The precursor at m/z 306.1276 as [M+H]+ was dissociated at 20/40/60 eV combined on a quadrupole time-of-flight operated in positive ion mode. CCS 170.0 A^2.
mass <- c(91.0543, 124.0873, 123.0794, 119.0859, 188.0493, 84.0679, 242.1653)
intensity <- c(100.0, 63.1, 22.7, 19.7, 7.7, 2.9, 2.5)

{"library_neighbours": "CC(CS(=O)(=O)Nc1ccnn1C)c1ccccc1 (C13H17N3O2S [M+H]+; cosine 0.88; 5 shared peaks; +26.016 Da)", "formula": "C15H19N3O2S", "fragments": "124.0873 C6H10N3+, 119.0859 C9H11+, 91.0543 C7H7+", "smiles": "c1ccccc1C(CC)S(=O)(=O)Cc1nc(C2CC2)n[nH]1", "name": "3-cyclopropyl-5-[(1-phenylpropanesulfonyl)methyl]-1H-1,2,4-triazole"}
